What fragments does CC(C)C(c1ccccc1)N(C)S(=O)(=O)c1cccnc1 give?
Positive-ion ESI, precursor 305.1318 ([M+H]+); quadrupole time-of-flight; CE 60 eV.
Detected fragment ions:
78.035	7 (C5H4N+)
79.043	100 (C5H5N+)
91.055	53 (C7H7+)
94.054	3
95.037	7
96.045	18
105.071	3 (C8H9+)
109.077	2
144.012	9 (C5H6NO2S+)
173.039	5
